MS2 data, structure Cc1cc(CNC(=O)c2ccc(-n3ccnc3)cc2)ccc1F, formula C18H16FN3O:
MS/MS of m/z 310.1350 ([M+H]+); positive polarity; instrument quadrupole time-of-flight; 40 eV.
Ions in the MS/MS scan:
# up to 5%
117.0578 / 118.0650 / 143.0607 / 171.0561 / 173.0715 / 290.1296
# 5 to 30%
170.0719 / 188.0825 / 200.0824 / 308.1194
# over 30%
123.0609 / 144.0687 / 310.1352
Ion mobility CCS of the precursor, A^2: 189.3
